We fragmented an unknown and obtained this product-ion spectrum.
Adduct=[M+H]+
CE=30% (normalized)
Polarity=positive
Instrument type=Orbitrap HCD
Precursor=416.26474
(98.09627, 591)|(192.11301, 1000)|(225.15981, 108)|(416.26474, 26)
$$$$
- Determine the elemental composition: C22H33N5O3
- What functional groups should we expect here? urea, piperidine, imidazole
- Structure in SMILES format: CC(C)(C)c1cn2nc(OCC3CCN(C(=O)NC4CCOCC4)CC3)ccc2n1
